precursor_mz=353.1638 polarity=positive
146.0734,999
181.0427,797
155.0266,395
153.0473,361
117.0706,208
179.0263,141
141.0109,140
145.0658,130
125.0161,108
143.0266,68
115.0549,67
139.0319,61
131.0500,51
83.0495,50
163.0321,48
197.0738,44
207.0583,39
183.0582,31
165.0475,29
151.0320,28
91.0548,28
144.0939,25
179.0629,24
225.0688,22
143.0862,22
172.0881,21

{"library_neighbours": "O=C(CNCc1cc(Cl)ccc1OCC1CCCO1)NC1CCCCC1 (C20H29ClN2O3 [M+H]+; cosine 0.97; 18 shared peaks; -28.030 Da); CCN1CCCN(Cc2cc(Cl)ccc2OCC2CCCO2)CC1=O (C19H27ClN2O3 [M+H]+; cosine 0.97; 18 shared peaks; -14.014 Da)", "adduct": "[M+H]+", "candidate_formulas": "C9H18F6N8 (+1.9 ppm), C18H25ClN2O3 (+3.3 ppm), C13H26Cl2N6O (+5.7 ppm); 59 CHNOPSFCl formulas within 10 ppm", "formula": "C18H25ClN2O3", "smiles": "CN1CCCN(Cc2cc(Cl)ccc2OCC2CCCO2)CC1=O", "instrument": "Bruker timsTOF Pro 2", "collision_energy": "40 eV", "ccs": "178.5"}
